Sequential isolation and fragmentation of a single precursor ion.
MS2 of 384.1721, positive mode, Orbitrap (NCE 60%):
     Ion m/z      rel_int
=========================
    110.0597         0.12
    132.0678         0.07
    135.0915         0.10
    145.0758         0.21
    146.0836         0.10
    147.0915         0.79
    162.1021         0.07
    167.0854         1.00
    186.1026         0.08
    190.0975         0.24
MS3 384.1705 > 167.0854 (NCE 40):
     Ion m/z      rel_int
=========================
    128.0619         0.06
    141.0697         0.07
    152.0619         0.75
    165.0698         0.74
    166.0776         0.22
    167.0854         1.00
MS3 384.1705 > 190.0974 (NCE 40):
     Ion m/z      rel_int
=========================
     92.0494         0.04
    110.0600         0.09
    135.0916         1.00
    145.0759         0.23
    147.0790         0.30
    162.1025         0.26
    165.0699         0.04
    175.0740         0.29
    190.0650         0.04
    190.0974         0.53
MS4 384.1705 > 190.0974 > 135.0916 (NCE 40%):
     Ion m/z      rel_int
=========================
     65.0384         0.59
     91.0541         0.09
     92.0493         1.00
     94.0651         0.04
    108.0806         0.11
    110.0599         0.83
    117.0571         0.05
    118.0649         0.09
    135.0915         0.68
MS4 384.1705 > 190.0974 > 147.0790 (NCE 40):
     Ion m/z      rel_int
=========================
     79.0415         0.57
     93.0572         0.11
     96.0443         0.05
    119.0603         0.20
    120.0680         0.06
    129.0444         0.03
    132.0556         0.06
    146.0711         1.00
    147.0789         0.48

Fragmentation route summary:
C24H22N3O2+ -(C11H11N3O2)-> C13H11+
C24H22N3O2+ -(C14H10O)-> C10H12N3O+ -(C2HNO)-> C8H11N2+
C24H22N3O2+ -(C14H10O)-> C10H12N3O+ -(C2H3O)-> C8H9N3+
Adduct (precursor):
[M+H]+
Which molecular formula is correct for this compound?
C24H21N3O2
Best-matching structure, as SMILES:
Cc1nc2cccc(C)n2c(=O)c1NC(=O)Cc1ccc(-c2ccccc2)cc1
